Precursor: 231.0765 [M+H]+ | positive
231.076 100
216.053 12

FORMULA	C12H10N2O3
FRAGMENTS	216.053 C11H8N2O3+
NEUTRAL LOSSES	CH3 (a methyl radical) to 216.053
SMILES	COc1ccccc1-c1ncc(C(=O)O)cn1
INSTRUMENT	Orbitrap ID-X
COLLISION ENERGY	20% (normalized)
